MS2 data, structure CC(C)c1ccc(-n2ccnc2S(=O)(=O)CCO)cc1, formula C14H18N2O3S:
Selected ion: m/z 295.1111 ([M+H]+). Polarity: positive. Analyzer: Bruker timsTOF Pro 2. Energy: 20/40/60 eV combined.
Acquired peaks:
{"mz_array": [91.0545,104.0496,116.0497,130.0651,132.0448,133.0521,144.0757,156.0696,159.0683,160.0749,171.0921,174.0917,187.1234,190.0201,191.0276,197.1075,205.0807,233.0749,277.1007,295.1116], "intensity_array": [5,3,3,3,10,10,10,5,3,3,35,5,19,3,3,4,3,8,14,100], "ion": ["C7H7+","","","","","","","","","","C11H11N2+","","C12H15N2+","C9H6N2OS+","C9H7N2OS+","","C11H13N2S+","C12H13N2OS+","C14H17N2O2S+","C14H19N2O3S+"]}
CCS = 166.1
